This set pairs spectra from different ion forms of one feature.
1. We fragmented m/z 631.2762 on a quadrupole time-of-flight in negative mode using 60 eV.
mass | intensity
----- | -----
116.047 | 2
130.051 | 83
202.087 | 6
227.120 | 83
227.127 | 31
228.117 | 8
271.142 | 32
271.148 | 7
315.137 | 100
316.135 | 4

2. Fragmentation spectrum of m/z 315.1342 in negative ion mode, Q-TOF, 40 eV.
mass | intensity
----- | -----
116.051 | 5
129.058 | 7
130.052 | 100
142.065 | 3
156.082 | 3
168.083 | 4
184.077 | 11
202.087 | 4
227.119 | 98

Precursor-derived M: 316.1417 from 631.2762 as [2M-H]-; 316.1415 from 315.1342 as [M-H]-.
What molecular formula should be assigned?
C17H20N2O4
Identify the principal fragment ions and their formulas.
from the [M-H]- precursor, 227.119 C14H15N2O-; 184.077 C12H10NO-; 130.052 C5H8NO3-; 129.058 C9H7N-; 116.051 C8H6N-
Compound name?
4-[4-(1H-indol-3-yl)butanoyl]morpholine-2-carboxylic acid
Structure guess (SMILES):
O=C(O)C1CN(C(=O)CCCc2c[nH]c3ccccc23)CCO1
